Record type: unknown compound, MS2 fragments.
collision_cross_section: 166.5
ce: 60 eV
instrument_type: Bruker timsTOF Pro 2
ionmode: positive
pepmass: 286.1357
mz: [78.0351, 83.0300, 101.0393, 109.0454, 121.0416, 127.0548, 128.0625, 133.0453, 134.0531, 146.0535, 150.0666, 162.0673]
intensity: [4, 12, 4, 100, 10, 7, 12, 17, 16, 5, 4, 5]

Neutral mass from [M+H]+: 286.1357 - 1.0073 = 285.1284 Da.
Q: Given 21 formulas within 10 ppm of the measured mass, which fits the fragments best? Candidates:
C13H17F2N3O2 -1.6 ppm, 96%
C16H16FN3O +2.4 ppm, 100%
C9H13F2N9 +7.8 ppm, 95%
C13H20FN3OS -9.4 ppm, 96%
The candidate C16H16FN3O wins on explained fragment intensity; error +2.4 ppm, RDBE 10.
Annotated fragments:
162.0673 C8H8N3O+, loss of C8H9F
150.0666 C7H8N3O+, loss of C9H9F
146.0535 C10H7F+, loss of C6H10N3O
134.0531 C9H7F+, loss of C7H10N3O
133.0453 C9H6F+, loss of C7H11N3O
127.0548 C10H7+, loss of C6H10FN3O
121.0416 C6H5N2O+, loss of C10H12FN
109.0454 C7H6F+, loss of C9H11N3O; fluorobenzyl
Correct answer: NC(=O)c1ccnc(N2CCCC2c2ccc(F)cc2)c1 with formula C16H16FN3O
